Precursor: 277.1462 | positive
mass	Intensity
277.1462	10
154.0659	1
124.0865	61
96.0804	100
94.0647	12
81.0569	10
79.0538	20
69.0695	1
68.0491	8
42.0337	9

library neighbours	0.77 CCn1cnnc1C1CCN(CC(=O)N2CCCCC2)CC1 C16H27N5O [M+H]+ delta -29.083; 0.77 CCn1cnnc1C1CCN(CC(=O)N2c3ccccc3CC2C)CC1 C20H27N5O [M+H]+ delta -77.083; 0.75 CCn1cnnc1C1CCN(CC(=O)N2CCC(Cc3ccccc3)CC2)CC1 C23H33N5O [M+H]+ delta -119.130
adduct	[M+H]+
formula	C14H17FN4O
groups	amide, benzene ring, aryl fluoride
smiles	C(C)(C)(NC(=O)c1cc(F)ccc1C)c1cn(C)nn1
instrument	Orbitrap ID-X
collision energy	NCE 15
